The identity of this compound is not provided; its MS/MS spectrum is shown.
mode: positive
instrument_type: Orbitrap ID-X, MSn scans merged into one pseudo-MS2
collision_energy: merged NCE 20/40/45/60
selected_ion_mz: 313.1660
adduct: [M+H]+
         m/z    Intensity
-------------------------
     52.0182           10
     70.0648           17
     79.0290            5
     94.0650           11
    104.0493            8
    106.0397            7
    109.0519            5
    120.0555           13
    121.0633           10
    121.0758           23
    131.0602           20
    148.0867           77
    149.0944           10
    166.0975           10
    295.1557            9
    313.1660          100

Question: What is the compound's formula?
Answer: C17H20N4O2
Question: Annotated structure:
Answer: CCOc1ccc(NC(=O)c2cncc(N3CCCC3)n2)cc1
